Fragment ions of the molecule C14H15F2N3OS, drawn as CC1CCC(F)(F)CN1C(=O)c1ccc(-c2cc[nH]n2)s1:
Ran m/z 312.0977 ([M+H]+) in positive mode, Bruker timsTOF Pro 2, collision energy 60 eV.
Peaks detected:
m/z, intensità, assegnazione
77.0395, 23, 
78.0367, 5, 
79.0550, 7, 
94.9956, 5, 
97.0113, 2, 
99.0611, 2, C6H8F+
105.0453, 87, 
121.0111, 80, 
122.0072, 51, 
149.0165, 44, C7H5N2S+
177.0125, 100, C8H5N2OS+
Ion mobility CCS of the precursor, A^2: 167.7
